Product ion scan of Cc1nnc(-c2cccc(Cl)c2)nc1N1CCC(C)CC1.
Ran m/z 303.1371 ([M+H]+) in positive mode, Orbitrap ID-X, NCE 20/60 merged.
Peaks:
+++ (30-100%)	303.137 [C16H20ClN4+]
++ (5-30%)	55.054 [C4H7+]; 56.049 [C3H6N+]; 98.096 [C6H12N+]; 125.107; 138.011; 233.059 [C11H10ClN4+]
+ (0-5%)	171.079 [C10H9N3+]; 176.026; 179.037; 189.022 [C10H6ClN2+]; 221.059 [C10H10ClN4+]
